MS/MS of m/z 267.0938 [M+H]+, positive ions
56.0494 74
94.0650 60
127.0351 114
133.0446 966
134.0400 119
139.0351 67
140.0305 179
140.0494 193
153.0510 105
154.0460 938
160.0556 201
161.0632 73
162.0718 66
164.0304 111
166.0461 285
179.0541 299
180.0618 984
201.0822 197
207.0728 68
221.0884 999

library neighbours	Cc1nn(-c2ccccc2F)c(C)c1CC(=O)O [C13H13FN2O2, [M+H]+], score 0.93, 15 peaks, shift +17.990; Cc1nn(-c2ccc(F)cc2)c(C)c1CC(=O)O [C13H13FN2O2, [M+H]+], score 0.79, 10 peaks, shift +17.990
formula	C13H12F2N2O2
smiles	Fc1cc(F)ccc1-n1nc(C)c(CC(=O)O)c1C
instrument	Orbitrap ID-X
collision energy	60% (normalized)
